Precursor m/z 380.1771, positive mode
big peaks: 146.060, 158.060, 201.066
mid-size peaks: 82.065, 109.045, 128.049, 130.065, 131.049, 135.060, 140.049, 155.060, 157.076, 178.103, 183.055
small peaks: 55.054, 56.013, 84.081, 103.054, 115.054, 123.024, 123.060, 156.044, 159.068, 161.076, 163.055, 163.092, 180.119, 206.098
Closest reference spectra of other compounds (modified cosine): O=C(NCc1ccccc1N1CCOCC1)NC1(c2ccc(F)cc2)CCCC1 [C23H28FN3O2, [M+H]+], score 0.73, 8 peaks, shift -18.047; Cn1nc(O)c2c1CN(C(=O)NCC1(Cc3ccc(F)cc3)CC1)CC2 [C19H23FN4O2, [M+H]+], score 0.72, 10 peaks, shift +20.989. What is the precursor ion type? [M+H]+. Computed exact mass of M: 379.1696. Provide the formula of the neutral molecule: C22H22FN3O2. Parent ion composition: C22H23FN3O2+. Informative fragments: 109.045 = fluorobenzyl. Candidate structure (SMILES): O=C(NCc1c[nH]c(=O)c2ccccc12)N1CCCCC1c1ccc(F)cc1. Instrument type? Orbitrap ID-X. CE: 60% (normalized).
